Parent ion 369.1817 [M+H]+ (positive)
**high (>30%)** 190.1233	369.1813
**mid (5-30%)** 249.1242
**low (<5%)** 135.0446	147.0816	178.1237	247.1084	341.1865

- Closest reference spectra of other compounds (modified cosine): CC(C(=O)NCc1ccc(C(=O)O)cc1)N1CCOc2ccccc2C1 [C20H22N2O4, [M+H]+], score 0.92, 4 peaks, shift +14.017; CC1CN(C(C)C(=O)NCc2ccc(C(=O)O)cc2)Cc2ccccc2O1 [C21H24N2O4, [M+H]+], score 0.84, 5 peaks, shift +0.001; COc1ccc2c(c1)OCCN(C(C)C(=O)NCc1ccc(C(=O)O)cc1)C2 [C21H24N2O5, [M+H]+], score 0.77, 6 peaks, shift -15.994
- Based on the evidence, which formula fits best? C21H24N2O4
- Annotation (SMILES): C1CN(C(C)C(=O)NCc2ccc(C(=O)O)cc2)Cc2cc(C)ccc2O1
- Instrument: Bruker timsTOF Pro 2
- CE: 20 eV
- CCS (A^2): 191.7
